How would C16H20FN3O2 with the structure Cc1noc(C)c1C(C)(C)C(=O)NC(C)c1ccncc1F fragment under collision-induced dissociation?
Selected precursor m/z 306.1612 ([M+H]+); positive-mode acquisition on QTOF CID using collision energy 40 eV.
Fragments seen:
**+++ [over 30%]** 96.0812 98.0406 122.0606 138.0919
**++ [5 to 30%]** 79.0421 104.0503 121.0768 124.0564 124.0764 125.0557 139.0671 148.0643
**+ [up to 5%]** 79.0548 80.0503 81.0579 81.0704
